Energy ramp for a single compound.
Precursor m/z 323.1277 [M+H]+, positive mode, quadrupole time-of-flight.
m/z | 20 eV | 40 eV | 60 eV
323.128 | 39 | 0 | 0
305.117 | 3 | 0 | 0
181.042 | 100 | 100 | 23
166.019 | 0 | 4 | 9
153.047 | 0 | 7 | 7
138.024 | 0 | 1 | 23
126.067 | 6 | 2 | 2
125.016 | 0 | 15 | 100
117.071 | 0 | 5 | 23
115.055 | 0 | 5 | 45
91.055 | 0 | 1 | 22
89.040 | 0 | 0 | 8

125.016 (C7H6Cl+) becomes the base peak at high energy, while 181.042 (C10H10ClO+) holds that role at low energy.
- What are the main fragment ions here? 181.042 C10H10ClO+; 138.024 C8H7Cl+; 125.016 C7H6Cl+; 117.071 C9H9+; 115.055 C9H7+; 91.055 C7H7+
- Which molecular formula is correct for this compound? C15H19ClN4O2
- Top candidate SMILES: CC(C)c1ccc(C(=O)NCCCc2nc(=O)[nH][nH]2)cc1Cl
